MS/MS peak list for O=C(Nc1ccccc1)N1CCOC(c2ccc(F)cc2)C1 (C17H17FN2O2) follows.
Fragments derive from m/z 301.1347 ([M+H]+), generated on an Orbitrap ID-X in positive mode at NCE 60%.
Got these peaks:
91.0540(31) C7H7+
103.0540(68) C8H7+
109.0446(83) C7H6F+
118.0650(53) C8H8N+
123.0603(28) C8H8F+
135.0479(27) C8H6FN+
135.0604(21) C9H8F+
136.0557(42) C8H7FN+
137.0635(100) C8H8FN+
138.0713(31) C8H9FN+
146.0526(20) C10H7F+
147.0605(22) C10H8F+
